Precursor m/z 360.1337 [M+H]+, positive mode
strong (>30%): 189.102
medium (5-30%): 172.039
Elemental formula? C21H17N3O3
Propose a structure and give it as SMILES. O=C(c1c[nH]c(=O)c2ccccc12)N1CCC2(C1)C(=O)Nc1ccccc12
Instrument: Orbitrap ID-X
Which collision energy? NCE 20
